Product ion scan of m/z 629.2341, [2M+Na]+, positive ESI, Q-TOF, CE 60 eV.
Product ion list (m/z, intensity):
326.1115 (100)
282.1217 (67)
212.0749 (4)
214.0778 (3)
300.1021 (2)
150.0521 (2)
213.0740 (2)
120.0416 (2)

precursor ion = C30H34N6NaO8+
fragments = 326.1115 C15H17N3NaO4+; 282.1217 C14H17N3NaO2+
formula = C15H17N3O4
rdbe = 9
groups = amide; alcohol; benzene ring; pyrrolidine
smiles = Cc1nn(CC(=O)N2CC(O)CC2c2ccccc2)c(=O)o1
